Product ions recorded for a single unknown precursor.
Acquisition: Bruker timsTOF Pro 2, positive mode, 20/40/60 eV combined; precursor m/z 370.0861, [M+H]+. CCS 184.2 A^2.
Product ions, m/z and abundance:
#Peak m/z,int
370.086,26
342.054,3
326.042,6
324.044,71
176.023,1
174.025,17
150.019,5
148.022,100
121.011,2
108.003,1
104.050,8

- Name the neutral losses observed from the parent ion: C2H4 (ethylene) to 342.054, C2H6O (ethanol) to 324.044
- State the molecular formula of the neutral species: C18H15N3O4S
- How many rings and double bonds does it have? 13
- Give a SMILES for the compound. s1c(Cn2cnc3oc(C)c(C(=O)OCC)c3c2=O)nc2ccccc12
